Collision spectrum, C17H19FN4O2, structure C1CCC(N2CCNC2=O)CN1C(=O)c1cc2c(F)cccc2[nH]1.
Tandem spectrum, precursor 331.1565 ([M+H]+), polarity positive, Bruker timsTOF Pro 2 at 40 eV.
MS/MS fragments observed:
DOMINANT (over 30%): 84.081 162.036 170.130
INTERMEDIATE (5 to 30%): 99.056 134.041 153.103 196.109
MINOR (up to 5%): 87.056 107.030 110.061 151.087
